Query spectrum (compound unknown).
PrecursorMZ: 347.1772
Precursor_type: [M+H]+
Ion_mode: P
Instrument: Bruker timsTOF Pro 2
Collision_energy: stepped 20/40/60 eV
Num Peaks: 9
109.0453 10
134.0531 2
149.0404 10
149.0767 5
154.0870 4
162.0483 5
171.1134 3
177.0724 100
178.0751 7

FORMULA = C19H23FN2O3
SMILES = Cc1c(C(C)NC(=O)CCCNC(=O)C2CC2)oc2ccc(F)cc12
